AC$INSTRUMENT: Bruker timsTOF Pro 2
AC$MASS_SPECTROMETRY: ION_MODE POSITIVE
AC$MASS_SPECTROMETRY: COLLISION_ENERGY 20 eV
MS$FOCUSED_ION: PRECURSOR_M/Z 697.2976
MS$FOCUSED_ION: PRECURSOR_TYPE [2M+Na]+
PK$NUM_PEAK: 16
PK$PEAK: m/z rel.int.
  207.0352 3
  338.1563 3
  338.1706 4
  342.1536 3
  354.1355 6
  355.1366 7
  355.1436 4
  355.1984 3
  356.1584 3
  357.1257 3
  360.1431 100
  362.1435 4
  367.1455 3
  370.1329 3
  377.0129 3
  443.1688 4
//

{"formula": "C18H19N5O2", "rdbe": "12"}
